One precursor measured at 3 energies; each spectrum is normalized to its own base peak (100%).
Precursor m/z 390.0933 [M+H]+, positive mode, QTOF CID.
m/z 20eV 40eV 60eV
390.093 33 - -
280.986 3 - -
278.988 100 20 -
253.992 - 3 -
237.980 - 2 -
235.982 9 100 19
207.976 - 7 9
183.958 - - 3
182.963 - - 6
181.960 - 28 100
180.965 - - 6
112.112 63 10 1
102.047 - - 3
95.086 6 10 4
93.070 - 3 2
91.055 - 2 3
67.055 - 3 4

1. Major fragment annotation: 278.988 C10H8BrN4O+; 235.982 C9H7BrN3+; 112.112 C7H14N+; 95.086 C7H11+
2. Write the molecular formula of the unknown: C17H20BrN5O
3. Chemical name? N-{[3-(4-bromophenyl)-1H-1,2,4-triazol-5-yl]methyl}-3-(cyclopropylmethyl)azetidine-1-carboxamide
4. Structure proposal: O=C(NCc1nc(-c2ccc(Br)cc2)n[nH]1)N1CC(CC2CC2)C1
